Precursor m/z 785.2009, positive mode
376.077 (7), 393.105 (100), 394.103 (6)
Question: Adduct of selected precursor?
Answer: [2M+H]+
Question: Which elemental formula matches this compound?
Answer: C19H21ClN2O3S
Question: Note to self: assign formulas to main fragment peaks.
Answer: 376.077 C19H19ClNO3S+
Question: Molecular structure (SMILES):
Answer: Cc1ccc(S(C)(=O)=O)cc1C(=O)N1CCNCC1c1cccc(Cl)c1
Question: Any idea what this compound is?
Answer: 2-(3-chlorophenyl)-1-(5-methanesulfonyl-2-methylbenzoyl)piperazine
Question: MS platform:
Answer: Bruker timsTOF Pro 2
Question: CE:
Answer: 20 eV
Question: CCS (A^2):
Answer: 270.0
